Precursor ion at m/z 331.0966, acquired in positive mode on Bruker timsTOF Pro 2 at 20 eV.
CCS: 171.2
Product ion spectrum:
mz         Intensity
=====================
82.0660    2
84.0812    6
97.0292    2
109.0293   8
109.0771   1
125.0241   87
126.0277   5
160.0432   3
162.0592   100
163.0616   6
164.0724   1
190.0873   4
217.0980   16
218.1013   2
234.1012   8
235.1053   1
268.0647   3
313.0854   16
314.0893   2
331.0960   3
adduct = [M+H]+
formula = C13H18N2O6S
groups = carboxylic acid; amide; sulfonamide; piperidine; furan
smiles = CS(=O)(=O)N1CCCCC1C(=O)NCc1ccc(C(=O)O)o1
